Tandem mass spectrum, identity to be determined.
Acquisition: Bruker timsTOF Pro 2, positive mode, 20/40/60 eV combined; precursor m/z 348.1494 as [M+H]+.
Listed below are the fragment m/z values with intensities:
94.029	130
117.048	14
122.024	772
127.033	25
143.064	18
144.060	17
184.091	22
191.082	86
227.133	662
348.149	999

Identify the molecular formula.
C16H21N5O2S
Q: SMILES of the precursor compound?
N1(c2nc(C(C)(C)C)ns2)CCN(C(=O)c2ccc(=O)[nH]c2)CC1
